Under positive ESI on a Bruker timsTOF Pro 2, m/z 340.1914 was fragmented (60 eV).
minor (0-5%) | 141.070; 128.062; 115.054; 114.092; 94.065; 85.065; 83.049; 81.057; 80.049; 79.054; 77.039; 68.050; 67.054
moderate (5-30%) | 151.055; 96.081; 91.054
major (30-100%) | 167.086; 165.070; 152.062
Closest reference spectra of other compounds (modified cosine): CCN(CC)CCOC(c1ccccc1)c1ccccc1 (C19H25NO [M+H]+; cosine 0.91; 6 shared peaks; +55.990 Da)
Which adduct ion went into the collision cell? [M+H]+
Formulas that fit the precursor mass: C14H25N7OS (0.0 ppm), C21H25NO3 (+2.0 ppm), C16H23F2N5O (-8.7 ppm), C14H30NO6P (+9.0 ppm); 32 CHNOPSFCl formulas within 10 ppm
Assigned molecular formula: C21H25NO3
What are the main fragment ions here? 167.086 C13H11+, 165.070 C13H9+, 96.081 C6H10N+
What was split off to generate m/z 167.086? C8H15NO3
Substructure-indicative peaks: 91.054 = benzyl/tropylium
Report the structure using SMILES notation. COC1(CO)CCN(C(=O)C(c2ccccc2)c2ccccc2)CC1
Proposed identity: 1-[4-(hydroxymethyl)-4-methoxypiperidin-1-yl]-2,2-diphenylethan-1-one
